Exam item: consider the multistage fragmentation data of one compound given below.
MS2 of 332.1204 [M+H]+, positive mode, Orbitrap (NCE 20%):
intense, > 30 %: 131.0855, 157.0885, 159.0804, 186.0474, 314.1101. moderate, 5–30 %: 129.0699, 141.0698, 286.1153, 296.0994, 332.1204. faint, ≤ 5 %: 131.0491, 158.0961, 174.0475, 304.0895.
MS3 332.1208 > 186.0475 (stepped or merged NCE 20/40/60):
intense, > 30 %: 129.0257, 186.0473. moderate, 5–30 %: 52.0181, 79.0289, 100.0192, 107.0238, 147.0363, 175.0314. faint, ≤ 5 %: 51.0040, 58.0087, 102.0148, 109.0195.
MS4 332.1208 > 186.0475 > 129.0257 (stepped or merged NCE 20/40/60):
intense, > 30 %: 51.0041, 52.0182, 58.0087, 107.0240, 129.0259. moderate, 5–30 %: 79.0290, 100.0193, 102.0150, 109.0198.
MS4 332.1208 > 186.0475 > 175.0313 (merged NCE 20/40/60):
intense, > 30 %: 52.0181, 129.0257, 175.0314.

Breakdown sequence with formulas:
C17H16F2N3O2+ -(C10H10O)-> C7H6F2N3O+ -(C2H3NO)-> C5H3F2N2+
1. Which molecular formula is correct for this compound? C17H15F2N3O2
2. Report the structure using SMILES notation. O=C(c1cc(C(F)F)ncn1)N1CCC2(C1)OCc1ccccc12
